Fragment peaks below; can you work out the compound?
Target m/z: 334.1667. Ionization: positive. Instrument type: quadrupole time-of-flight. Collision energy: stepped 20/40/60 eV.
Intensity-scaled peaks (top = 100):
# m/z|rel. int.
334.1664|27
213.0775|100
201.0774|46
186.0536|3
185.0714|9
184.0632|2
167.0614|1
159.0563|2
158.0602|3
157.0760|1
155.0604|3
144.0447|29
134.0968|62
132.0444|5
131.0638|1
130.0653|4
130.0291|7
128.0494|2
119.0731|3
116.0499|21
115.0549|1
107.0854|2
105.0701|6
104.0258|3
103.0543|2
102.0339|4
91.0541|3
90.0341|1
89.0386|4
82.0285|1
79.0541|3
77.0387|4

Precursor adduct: [M+H]+
Which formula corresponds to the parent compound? C19H19N5O
Translate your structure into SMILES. Cc1cccc(NCc2nnc3n(C)c(=O)c4ccccc4n23)c1C
